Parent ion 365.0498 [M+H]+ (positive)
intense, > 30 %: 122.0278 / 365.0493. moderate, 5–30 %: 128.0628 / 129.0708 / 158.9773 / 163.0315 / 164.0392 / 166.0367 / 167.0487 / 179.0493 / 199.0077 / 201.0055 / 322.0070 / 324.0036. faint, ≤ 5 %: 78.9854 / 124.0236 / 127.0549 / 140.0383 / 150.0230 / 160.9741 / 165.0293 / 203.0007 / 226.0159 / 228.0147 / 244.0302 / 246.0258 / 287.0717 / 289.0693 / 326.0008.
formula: C14H18Cl2N2O3S
smiles: CN(CC(=O)N1CCCC1c1ccc(Cl)c(Cl)c1)S(C)(=O)=O
name: N-{2-[2-(3,4-dichlorophenyl)pyrrolidin-1-yl]-2-oxoethyl}-N-methylmethanesulfonamide
instrument: Bruker timsTOF Pro 2
collision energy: 20/40/60 eV combined
ccs: 179.6
